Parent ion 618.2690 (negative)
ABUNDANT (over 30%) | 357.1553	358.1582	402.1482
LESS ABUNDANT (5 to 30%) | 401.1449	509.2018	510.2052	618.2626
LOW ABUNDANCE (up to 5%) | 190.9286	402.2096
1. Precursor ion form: [M]-
2. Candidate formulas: C33H38N4O8 (-0.8 ppm), C28H53Cl2O6PS (+1.1 ppm), C32H43ClN2O8 (-3.8 ppm); 329 CHNOPSFCl formulas within 5 ppm
3. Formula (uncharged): C33H38N4O8
4. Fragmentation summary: 509.2018 C26H29N4O7-, 401.1449 C19H21N4O6-
5. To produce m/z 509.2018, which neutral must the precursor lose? C7H9O
6. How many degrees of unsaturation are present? 17
7. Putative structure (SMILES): O=C(CCC(NC(=O)OCc1ccccc1)C(=O)O)NCCCCC(NC(=O)OCc1ccccc1)C(=O)Nc1ccccc1
8. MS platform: Orbitrap ID-X
9. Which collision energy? NCE 20%
